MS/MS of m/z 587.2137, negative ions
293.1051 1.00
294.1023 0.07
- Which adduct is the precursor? [2M-H]-
- What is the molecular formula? C16H14N4O2
- Main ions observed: 293.1051 C16H13N4O2-
- In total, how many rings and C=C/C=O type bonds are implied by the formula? 12
- MS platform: Bruker timsTOF Pro 2
- CE: 20 eV
